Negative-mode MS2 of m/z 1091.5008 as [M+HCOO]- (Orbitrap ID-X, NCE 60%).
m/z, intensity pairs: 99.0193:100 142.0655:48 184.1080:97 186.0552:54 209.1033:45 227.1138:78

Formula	C58H66N10O9
Class	Organic acids and derivatives > Carboxylic acids and derivatives > Amino acids, peptides, and analogues
Smiles	NCCCCC1NC(=O)C(Cc2c[nH]c3ccccc23)NC(=O)C(c2ccccc2)NC(=O)C2CC(OC(=O)NCCN)CN2C(=O)C(Cc2ccccc2)NC(=O)C(Cc2ccc(OCc3ccccc3)cc2)NC1=O
Name	Pasireotide
